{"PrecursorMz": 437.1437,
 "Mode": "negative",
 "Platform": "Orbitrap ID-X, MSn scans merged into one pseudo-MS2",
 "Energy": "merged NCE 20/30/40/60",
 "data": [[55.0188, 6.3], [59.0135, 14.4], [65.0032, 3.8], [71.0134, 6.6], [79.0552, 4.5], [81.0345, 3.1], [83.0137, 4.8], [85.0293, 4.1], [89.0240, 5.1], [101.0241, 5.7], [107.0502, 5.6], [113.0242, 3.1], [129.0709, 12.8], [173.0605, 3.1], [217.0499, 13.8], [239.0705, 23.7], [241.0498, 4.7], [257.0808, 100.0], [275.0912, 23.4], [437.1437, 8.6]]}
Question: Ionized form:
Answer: [M-H]-
Question: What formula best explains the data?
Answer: C21H26O10
Question: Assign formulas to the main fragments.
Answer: 275.0912 C15H15O5-, 257.0808 C15H13O4-, 239.0705 C15H11O3-, 217.0499 C12H9O4-, 129.0709 C10H9-, 71.0134 C3H3O2-, 59.0135 C2H3O2-, 55.0188 C3H3O-
Question: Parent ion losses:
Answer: C6H10O5 (an anhydrohexose) to 275.0912, C6H12O6 (a hexose) to 257.0808
Question: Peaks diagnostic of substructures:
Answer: 59.0135 = acetate or sugar cross-ring ion
Question: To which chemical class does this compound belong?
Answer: Benzopyrans / 1-benzopyrans
Question: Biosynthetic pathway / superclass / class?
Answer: Polyketides > Chromanes > Chromones
Question: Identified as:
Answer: Monnieriside g
Question: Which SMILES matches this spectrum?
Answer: Cc1cc(=O)c2c(O)c3c(cc2o1)OC(C(C)(C)OC1OC(CO)C(O)C(O)C1O)C3
Question: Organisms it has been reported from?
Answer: Cnidium monnieri
